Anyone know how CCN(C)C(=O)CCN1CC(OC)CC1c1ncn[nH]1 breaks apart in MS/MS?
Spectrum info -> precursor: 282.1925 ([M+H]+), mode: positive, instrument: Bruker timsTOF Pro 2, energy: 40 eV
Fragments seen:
| m/z | rel. int. | ion |
|---|---|---|
| 80.0495 | 7 | C5H6N+ |
| 86.0602 | 74 | C4H8NO+ |
| 96.0559 | 11 | C4H6N3+ |
| 114.0916 | 21 | C6H12NO+ |
| 120.0558 | 17 | C6H6N3+ |
| 122.0715 | 9 | C6H8N3+ |
| 149.0828 | 15 | C7H9N4+ |
| 181.1089 | 100 | C8H13N4O+ |
CCS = 164.0
